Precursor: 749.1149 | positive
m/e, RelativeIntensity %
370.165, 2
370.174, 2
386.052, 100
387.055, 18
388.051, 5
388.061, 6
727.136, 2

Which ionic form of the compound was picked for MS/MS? [2M+Na]+. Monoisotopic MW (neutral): 363.0622. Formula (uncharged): C16H14ClN3O5. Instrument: Bruker timsTOF Pro 2. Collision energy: 20 eV. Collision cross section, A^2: 237.3.
